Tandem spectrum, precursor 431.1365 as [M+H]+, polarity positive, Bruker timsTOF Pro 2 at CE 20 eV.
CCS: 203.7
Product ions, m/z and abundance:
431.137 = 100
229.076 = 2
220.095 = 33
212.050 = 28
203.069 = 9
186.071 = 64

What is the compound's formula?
C18H21F3N4O3S
Predicted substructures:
methoxy, urea, benzene ring, trifluoromethyl
Tentative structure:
s1c(NC(=O)NC(COC)c2cccc(C(F)(F)F)c2)nnc1C1CCOCC1
